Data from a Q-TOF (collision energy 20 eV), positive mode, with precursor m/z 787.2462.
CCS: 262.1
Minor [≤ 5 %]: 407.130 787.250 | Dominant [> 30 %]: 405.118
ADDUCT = [2M+Na]+
FORMULA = C19H18N4O5
RDBE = 13
